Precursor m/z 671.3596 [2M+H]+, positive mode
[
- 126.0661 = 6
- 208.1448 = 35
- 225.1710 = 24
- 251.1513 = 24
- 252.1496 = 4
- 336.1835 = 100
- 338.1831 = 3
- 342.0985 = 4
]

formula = C16H22FN5O2
precursor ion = C32H45F2N10O4+
smiles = Cn1nc(CC2CCCCC2NC(=O)c2cc(F)c[nH]2)n(C)c1=O
instrument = Bruker timsTOF Pro 2
collision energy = stepped 20/40/60 eV
ccs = 248.3
